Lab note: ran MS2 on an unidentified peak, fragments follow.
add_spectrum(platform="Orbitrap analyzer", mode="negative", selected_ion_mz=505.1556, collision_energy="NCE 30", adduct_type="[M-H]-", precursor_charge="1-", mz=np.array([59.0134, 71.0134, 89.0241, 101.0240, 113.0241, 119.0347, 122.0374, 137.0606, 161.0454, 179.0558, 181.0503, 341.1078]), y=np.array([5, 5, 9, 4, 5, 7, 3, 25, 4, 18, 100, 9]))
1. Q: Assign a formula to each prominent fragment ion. 181.0503 C9H9O4-, 179.0558 C6H11O6-, 137.0606 C8H9O2-
2. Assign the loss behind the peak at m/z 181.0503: C12H20O10
3. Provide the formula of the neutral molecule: C21H30O14
4. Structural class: Organooxygen compounds / Carbohydrates and carbohydrate conjugates
5. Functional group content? ester; phenol; alcohol; methoxy; benzene ring
6. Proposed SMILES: COc1cc(O)cc(C)c1C(=O)OC1C(CO)OC(OC2C(O)C(O)C(O)C(O)C2O)C(O)C1O
